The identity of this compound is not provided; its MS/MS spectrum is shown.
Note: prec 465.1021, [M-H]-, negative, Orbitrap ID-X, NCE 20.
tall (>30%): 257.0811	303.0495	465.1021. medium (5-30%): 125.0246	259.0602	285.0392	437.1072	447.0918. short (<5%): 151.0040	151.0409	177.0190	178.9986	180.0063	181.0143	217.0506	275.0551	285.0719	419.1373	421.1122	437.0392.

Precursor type [M-H]-; M(neutral) = 465.1021 + 1.0073 = 466.1094 Da.
198 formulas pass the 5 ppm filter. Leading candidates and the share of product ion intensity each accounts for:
C18H22N6O5S2 +0.1 ppm, 84%
C20H25F3O5S2 -0.4 ppm, 84%
C16H16F2N10O3S -0.4 ppm, 84%
C14H19FN6O11 -0.4 ppm, 84%
C21H22O12 -3.8 ppm, 90%
The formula C21H22O12 best accounts for the observed fragments, at -3.8 ppm and RDBE 11.
With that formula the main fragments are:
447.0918 C21H19O11-, loss of water (H2O)
437.1072 C20H21O11-, loss of carbon monoxide (CO)
303.0495 C15H11O7-, loss of an anhydrohexose (C6H10O5)
285.0392 C15H9O6-, loss of a hexose (C6H12O6)
259.0602 C14H11O5-, loss of C7H10O7
257.0811 C15H13O4-, loss of C6H8O8
125.0246 C6H5O3-, loss of C15H16O9
Substructures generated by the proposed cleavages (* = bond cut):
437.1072 *C1OC(Oc2cc(C3Oc4cc(O)cc(O)c4C(=O)C3O)ccc2O)C(O)C(O)C1O
303.0495 *Oc1cc(C2Oc3cc(O)cc(O)c3C(=O)C2O)ccc1O
285.0392 *c1cc(C2Oc3cc(O)cc(O)c3C(=O)C2O)ccc1O
125.0246 *Oc1cc(O)cc(O)c1*
Confirmed: O=C1c2c(O)cc(O)cc2OC(c2ccc(O)c(OC3OC(CO)C(O)C(O)C3O)c2)C1O (C21H22O12).
Isomers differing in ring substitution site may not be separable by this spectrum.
